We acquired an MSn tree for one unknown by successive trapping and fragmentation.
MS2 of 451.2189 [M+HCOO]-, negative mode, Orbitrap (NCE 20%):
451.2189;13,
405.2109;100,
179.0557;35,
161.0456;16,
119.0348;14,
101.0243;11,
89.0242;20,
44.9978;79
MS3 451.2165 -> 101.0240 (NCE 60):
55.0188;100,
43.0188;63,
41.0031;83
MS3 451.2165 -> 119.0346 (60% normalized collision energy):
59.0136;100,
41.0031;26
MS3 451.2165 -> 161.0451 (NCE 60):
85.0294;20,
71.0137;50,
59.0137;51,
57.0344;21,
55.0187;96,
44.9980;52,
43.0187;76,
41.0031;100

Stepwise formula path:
C20H35O11- -(C16H30O8)-> C4H5O3-
C20H35O11- -(C16H28O7)-> C4H7O4-
C20H35O11- -(C14H26O6)-> C6H9O5-
Proposed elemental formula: C19H34O9. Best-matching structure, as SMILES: OC1C(OC2C(O)CC(C)(C)C(O)(C=CC(C)O)C2C)OC(CO)C(O)C1O.
